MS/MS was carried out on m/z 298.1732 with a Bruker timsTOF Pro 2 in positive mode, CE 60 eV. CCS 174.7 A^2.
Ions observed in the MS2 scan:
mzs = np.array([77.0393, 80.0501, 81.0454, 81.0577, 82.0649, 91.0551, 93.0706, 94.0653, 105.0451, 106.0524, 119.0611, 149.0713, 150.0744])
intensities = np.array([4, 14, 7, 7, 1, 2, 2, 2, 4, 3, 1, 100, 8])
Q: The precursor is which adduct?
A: [M+H]+
Q: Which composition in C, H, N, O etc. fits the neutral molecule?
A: C15H21F2N3O
Q: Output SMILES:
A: Cn1nc(C(=O)NC2CCC(C(F)F)CC2)cc1C1CC1
